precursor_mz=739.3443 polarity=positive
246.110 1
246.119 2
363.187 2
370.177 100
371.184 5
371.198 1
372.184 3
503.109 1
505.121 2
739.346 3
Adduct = [2M+H]+
Neutral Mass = 369.1689
Formula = C20H23N3O4
Rdbe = 11
Instrument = Bruker timsTOF Pro 2
Collision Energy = 20 eV
Ccs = 254.5
